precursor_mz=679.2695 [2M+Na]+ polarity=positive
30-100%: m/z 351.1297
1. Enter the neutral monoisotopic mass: 328.1399
2. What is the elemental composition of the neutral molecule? C16H19F3N2O2
3. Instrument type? Bruker timsTOF Pro 2
4. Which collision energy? 40 eV
5. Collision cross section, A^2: 259.7
